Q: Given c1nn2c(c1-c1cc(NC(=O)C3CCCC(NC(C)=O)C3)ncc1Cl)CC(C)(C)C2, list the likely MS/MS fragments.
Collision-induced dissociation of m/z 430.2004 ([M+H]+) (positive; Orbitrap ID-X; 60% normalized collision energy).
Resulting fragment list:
126.0910/100,263.1060/23,81.0695/7,83.0851/5,370.1803/2,55.0540/2
